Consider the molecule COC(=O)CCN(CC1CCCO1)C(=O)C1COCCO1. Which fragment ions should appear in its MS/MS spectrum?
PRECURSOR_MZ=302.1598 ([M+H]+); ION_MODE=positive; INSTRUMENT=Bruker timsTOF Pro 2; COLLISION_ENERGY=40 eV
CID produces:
m/e        Abund      assignment
67.0543    7          C5H7+
69.0337    3          C4H5O+
70.0656    31         C4H8N+
72.0456    4          C3H6NO+
83.0493    2          C5H7O+
84.0443    5          C4H6NO+
84.0808    5          C5H10N+
85.0652    28         C5H9O+
87.0443    99         C4H7O2+
96.0814    14         C6H10N+
102.0927   2          C5H12NO+
104.0702   5          C4H10NO2+
110.0610   4          C6H8NO+
111.0810   3          C7H11O+
114.0920   100        C6H12NO+
116.0701   5          C5H10NO2+
132.0664   3          C5H10NO3+
144.0658   13         C6H10NO3+
186.0753   6          C8H12NO4+
188.1283   13         C9H18NO3+
Ion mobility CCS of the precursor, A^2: 165.9
